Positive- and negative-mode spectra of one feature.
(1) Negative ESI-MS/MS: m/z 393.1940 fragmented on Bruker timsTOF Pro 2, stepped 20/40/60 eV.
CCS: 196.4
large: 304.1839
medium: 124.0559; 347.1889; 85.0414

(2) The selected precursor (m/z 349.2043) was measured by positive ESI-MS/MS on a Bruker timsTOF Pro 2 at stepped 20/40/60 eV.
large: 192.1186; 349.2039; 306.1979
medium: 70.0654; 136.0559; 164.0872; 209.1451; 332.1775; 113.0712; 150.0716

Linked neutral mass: 348.1958 from 393.1940 as [M+HCOO]-; 348.1970 from 349.2043 as [M+H]+
FORMULA: C18H25FN4O2
FRAGMENTS: from the [M+H]+ precursor, 306.1979 C17H25FN3O+; 192.1186 C12H15FN+; 164.0872 C10H11FN+; 136.0559 C8H7FN+; 70.0654 C4H8N+
SMILES: Cc1ccc(F)c(N2CCCC(NC(=O)C3CCCN3C(N)=O)C2)c1
NAME: (2S)-N2-[1-(2-fluoro-5-methylphenyl)piperidin-3-yl]pyrrolidine-1,2-dicarboxamide
